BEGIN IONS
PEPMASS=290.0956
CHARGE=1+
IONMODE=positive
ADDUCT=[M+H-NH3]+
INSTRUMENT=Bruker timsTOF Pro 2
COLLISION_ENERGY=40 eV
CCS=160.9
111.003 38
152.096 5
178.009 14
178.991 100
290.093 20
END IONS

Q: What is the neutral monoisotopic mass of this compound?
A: 306.1150
Q: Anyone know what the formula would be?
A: C14H18N4O2S
Q: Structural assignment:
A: NCC1CCCCC1NC(=O)c1cnc2sccn2c1=O
